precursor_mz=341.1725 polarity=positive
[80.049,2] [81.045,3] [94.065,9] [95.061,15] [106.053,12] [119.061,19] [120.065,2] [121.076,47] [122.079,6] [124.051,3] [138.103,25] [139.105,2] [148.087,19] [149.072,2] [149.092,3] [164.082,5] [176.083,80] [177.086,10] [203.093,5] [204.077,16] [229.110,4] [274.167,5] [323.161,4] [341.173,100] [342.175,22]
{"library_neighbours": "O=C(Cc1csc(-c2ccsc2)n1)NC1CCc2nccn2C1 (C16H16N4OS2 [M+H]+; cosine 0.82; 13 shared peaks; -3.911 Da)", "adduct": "[M+H]+", "formula": "C17H20N6O2", "fragments": "176.083 C9H10N3O+, 148.087 C8H10N3+, 138.103 C7H12N3+, 121.076 C7H9N2+, 119.061 C7H7N2+", "smiles": "Cc1nc2cc(=O)[nH]n2c(C)c1CC(=O)NC1CC(c2ncc[nH]2)C1", "name": "2-{5,7-dimethyl-2-oxo-1H,2H-pyrazolo[1,5-a]pyrimidin-6-yl}-N-[3-(1H-imidazol-2-yl)cyclobutyl]acetamide", "instrument": "Bruker timsTOF Pro 2", "collision_energy": "20/40/60 eV combined", "ccs": "190.2"}
